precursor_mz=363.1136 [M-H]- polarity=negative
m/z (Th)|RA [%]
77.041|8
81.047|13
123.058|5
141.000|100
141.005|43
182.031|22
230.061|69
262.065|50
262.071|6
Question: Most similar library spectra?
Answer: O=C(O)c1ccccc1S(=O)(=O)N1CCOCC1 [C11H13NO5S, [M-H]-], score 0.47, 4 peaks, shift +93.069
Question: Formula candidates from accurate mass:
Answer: C16H26ClO5P (+0.7 ppm), C16H20N4O4S (+1.0 ppm), C11H23F3N4O2S2 (-1.6 ppm), C10H21N8O3PS (+3.8 ppm); 107 CHNOPSFCl formulas within 10 ppm
Question: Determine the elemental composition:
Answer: C16H20N4O4S
Question: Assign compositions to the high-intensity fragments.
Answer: 262.065 C12H12N3O2S-; 230.061 C8H12N3O3S-; 141.000 C6H5O2S-
Question: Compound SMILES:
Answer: CNC(=O)c1ccc(S(=O)(=O)N2CCOC(c3cnn(C)c3)C2)cc1
Question: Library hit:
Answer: N-methyl-4-{[2-(1-methyl-1H-pyrazol-4-yl)morpholin-4-yl]sulfonyl}benzamide
Question: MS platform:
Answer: Bruker timsTOF Pro 2
Question: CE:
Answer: 40 eV
Question: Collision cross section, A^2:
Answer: 179.3
